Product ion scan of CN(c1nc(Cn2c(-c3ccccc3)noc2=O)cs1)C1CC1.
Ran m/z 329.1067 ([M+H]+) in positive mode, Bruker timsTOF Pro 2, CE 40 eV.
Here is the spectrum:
100.0218 293
126.0377 597
133.0765 483
134.0842 530
136.0223 254
138.0377 319
152.0409 929
167.0644 999
CCS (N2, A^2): 174.2
